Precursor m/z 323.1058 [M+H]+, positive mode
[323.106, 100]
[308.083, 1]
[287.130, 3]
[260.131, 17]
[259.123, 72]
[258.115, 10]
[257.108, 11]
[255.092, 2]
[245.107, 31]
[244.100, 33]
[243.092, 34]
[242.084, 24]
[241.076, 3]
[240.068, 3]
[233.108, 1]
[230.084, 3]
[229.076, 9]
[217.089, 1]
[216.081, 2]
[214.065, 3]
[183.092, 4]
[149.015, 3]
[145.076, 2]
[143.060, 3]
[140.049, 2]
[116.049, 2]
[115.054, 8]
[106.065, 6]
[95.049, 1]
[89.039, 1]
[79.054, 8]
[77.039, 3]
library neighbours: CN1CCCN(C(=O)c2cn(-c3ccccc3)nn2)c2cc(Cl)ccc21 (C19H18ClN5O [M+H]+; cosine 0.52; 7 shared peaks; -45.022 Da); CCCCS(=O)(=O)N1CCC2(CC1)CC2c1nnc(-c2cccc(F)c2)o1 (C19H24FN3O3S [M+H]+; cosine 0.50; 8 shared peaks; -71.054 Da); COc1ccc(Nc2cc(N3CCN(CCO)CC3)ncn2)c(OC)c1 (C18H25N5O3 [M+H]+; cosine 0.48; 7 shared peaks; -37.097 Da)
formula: C18H15ClN4
fragments: 258.115 C18H14N2+; 257.108 C18H13N2+; 244.100 C17H12N2+; 243.092 C17H11N2+; 242.084 C17H10N2+; 241.076 C17H9N2+; 106.065 C7H8N+; 79.054 C6H7+
smiles: Cc1cc2c(cc1Cl)Nc1cc(-c3ccccc3)nnc1N2C
instrument: Orbitrap ID-X, MSn scans merged into one pseudo-MS2
collision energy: merged NCE 20/40/60
